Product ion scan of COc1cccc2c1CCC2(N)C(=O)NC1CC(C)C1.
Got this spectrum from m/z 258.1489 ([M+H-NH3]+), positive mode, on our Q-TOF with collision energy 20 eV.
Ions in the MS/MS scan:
258.1495 999
173.0606 581
147.0814 518
145.0657 463
190.0872 281
230.1543 108
162.0922 58
86.0971 46
115.0550 35
132.0579 24
